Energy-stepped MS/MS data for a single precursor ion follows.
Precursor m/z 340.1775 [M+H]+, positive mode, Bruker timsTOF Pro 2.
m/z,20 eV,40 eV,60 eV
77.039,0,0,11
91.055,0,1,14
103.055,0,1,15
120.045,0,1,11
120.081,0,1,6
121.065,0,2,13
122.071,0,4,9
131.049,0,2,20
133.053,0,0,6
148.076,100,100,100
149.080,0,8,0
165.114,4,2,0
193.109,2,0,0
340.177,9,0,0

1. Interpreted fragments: 148.076 C9H10NO+; 131.049 C9H7O+; 121.065 C8H9O+; 120.045 C7H6NO+; 103.055 C8H7+; 91.055 C7H7+; 77.039 C6H5+
2. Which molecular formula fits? C18H21N5O2
3. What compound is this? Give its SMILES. O=C(C1NCCOc2ccccc21)N1CCN(c2ncccn2)CC1
